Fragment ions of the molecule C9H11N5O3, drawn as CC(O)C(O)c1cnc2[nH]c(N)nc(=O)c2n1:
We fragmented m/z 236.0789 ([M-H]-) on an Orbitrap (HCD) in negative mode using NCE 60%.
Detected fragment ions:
41.0141 (rel. int. 23)
65.9980 (rel. int. 13)
66.0093 (rel. int. 23)
68.0137 (rel. int. 18)
92.0249 (rel. int. 52)
95.0246 (rel. int. 55)
119.0358 (rel. int. 100) C5H3N4-
120.0197 (rel. int. 22)
122.0356 (rel. int. 57)
147.0307 (rel. int. 52) C6H3N4O-
148.0523 (rel. int. 34)
163.0759 (rel. int. 41)
